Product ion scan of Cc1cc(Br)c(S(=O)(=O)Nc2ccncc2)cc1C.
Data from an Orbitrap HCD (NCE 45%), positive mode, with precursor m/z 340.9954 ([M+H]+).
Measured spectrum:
strong (> 30 %): [94.052 [C5H6N2+]]
medium (5–30 %): [67.042; 93.045 [C5H5N2+]; 104.062 [C8H8+]; 157.007 [C5H5N2O2S+]; 182.981 [C8H8Br+]; 210.987; 340.995 [C13H14BrN2O2S+]]
weak (≤ 5 %): [95.060 [C5H7N2+]; 96.044; 110.047; 197.107]
